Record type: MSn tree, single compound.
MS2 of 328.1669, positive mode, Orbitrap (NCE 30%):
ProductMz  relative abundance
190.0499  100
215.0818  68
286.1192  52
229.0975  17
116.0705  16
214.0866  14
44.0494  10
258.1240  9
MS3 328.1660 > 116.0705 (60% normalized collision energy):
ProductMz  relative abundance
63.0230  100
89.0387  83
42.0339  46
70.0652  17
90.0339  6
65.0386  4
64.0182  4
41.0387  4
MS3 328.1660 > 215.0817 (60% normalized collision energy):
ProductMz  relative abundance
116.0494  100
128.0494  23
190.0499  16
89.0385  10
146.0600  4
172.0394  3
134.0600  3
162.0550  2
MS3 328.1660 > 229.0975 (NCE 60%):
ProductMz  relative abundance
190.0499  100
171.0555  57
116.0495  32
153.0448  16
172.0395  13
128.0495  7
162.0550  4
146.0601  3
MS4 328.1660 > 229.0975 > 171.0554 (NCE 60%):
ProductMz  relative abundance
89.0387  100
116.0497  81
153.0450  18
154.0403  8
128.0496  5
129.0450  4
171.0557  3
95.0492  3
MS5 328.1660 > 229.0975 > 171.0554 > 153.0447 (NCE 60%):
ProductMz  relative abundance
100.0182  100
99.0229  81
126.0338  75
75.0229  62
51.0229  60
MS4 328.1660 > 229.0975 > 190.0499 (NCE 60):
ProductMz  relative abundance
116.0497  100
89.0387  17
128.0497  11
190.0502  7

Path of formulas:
C18H22N3O3+ -(C6H11NO)-> C12H11N2O2+
C18H22N3O3+ -(C5H9NO)-> C13H13N2O2+ -(C3H6O)-> C10H7N2O+ -(H2O)-> C10H5N2+
Adduct	[M+H]+
Formula	C18H21N3O3
Smiles	CCCOc1nc2ccccc2cc1C(=O)N1CCCNC(=O)C1
Name	4-(2-propoxyquinoline-3-carbonyl)-1,4-diazepan-2-one
